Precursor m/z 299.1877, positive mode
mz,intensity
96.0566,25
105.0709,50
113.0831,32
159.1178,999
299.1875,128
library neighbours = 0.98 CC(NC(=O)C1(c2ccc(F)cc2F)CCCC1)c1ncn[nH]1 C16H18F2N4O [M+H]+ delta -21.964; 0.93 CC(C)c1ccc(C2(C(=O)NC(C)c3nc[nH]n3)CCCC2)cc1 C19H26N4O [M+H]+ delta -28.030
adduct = [M+H]+
candidate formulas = C17H22N4O (+3.6 ppm), C9H26N6O3S (+5.7 ppm), C12H28FN2O3P (-5.8 ppm), C13H28ClFN2O2 (-6.4 ppm), C10H19FN10 (+8.7 ppm); 16 CHNOPSFCl formulas within 10 ppm
formula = C17H22N4O
fragments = 159.1178 C12H15+; 113.0831 C4H9N4+; 105.0709 C8H9+
smiles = Cc1cccc(C2(C(=O)NC(C)c3nc[nH]n3)CCCC2)c1
name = 1-(3-methylphenyl)-N-[1-(1H-1,2,4-triazol-3-yl)ethyl]cyclopentane-1-carboxamide
instrument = Bruker timsTOF Pro 2
collision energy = 20 eV
ccs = 175.1
